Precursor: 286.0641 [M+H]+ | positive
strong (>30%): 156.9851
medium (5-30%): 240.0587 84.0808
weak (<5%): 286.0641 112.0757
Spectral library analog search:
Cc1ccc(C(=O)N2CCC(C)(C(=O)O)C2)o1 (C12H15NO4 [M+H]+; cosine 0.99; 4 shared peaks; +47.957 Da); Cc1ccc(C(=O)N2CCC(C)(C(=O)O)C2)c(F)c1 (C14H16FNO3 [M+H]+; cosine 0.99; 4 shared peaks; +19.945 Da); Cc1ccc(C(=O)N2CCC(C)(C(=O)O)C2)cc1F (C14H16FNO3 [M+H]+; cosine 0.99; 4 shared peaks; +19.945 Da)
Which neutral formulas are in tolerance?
C13H13ClFNO3 (+0.1 ppm), C14H11N3O2S (-1.3 ppm), C12H5F2N7 (-2.2 ppm), C9H11F4N3OS (+3.3 ppm); 20 CHNOPSFCl formulas within 5 ppm
Which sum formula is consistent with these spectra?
C13H13ClFNO3
Exercise: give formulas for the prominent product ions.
240.0587 C12H12ClFNO+, 156.9851 C7H3ClFO+, 84.0808 C5H10N+
Rings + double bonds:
7
Can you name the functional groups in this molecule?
carboxylic acid; amide; benzene ring; pyrrolidine; aryl fluoride; aryl chloride
Any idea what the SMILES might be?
CC1(C(=O)O)CCN(C(=O)c2ccc(Cl)cc2F)C1
Which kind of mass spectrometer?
Orbitrap ID-X
Energy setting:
NCE 30%
